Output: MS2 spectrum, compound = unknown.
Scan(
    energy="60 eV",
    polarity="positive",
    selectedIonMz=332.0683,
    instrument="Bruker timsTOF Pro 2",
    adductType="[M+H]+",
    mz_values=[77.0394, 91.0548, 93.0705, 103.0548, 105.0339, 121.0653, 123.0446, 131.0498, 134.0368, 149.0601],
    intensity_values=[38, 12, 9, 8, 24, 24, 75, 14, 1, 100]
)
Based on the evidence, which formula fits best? C13H12F3N3O2S. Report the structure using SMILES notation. FC(F)(F)Cc1nnc(NCc2ccc3c(c2)OCCO3)s1.
